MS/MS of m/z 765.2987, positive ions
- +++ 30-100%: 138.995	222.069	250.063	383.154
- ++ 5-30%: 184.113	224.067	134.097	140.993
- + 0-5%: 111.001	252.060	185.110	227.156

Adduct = [2M+H]+
Formula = C22H23ClN2O2
Fragments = 250.063 C13H13ClNO2+; 222.069 C12H13ClNO+; 184.113 C13H14N+; 138.995 C7H4ClO+; 134.097 C9H12N+; 111.001 C6H4Cl+
Name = 1-(4-chlorobenzoyl)-N-(2,3-dihydro-1H-inden-5-yl)piperidine-4-carboxamide
Smiles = O=C(Nc1ccc2c(c1)CCC2)C1CCN(C(=O)c2ccc(Cl)cc2)CC1
Instrument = Bruker timsTOF Pro 2
Collision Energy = 60 eV
Ccs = 278.6
